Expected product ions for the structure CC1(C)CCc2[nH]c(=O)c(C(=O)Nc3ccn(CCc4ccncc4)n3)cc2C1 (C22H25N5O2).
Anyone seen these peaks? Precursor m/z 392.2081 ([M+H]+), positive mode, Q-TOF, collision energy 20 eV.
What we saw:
strong (>30%): 287.151
medium (5-30%): 106.066 204.102 392.208
